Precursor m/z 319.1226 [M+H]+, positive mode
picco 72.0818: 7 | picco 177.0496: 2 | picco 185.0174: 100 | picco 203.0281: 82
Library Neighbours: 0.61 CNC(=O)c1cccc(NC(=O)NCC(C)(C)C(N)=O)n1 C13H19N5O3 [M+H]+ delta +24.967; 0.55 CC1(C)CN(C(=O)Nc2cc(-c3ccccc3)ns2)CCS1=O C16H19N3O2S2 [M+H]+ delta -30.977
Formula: C15H18N4O2S
Precursor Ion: C15H19N4O2S+
Fragments: 203.0281 C10H7N2OS+, 185.0174 C10H5N2S+, 72.0818 C4H10N+
Diagnostic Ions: 72.0818 = valine immonium
Rdbe: 9
Smiles: CC(C)C(NC(=O)Nc1csnc1-c1ccccc1)C(N)=O
Instrument: Bruker timsTOF Pro 2
Collision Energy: 40 eV
Ccs: 173.6
